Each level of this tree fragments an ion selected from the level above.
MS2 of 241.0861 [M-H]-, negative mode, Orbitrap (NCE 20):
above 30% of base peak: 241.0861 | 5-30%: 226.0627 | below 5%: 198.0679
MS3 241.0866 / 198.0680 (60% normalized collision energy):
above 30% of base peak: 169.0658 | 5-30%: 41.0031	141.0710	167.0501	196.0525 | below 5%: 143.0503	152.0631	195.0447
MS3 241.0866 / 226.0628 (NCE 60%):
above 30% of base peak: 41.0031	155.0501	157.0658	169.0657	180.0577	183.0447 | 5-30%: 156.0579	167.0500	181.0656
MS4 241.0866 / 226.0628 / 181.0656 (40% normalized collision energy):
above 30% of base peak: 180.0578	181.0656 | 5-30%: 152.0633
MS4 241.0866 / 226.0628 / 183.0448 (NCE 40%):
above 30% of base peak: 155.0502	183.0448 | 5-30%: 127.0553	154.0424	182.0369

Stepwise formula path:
C15H13O3-, minus C2H3O gives C13H10O2-
C15H13O3-, minus CH3 gives C14H10O3-, minus CHO2 gives C13H9O-
C15H13O3-, minus CH3 gives C14H10O3-, minus C2H3O gives C12H7O2-
Give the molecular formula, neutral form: C15H14O3. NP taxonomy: Shikimates and Phenylpropanoids / Stilbenoids. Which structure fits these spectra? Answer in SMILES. C(=Cc1cccc(O)c1)c1cc(O)cc(OC)c1. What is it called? Thunalbene.
